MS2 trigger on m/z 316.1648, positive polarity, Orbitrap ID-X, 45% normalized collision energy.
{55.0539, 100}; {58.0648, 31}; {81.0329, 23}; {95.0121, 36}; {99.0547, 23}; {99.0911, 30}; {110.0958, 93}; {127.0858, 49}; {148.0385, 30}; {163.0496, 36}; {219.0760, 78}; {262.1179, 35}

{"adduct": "[M+H]+", "candidate_formulas": "C11H22N7O2P (+0.8 ppm), C12H21F4N3O2 (+1.7 ppm), C17H21N3O3 (-2.4 ppm); 16 CHNOPSFCl formulas within 5 ppm", "formula": "C17H21N3O3", "groups": "methoxy, urea, benzene ring, pyridine", "smiles": "CCOc1ncccc1CNC(=O)NCc1cccc(OC)c1", "name": "3-[(2-ETHOXYPYRIDIN-3-YL)METHYL]-1-[(3-METHOXYPHENYL)METHYL]UREA"}
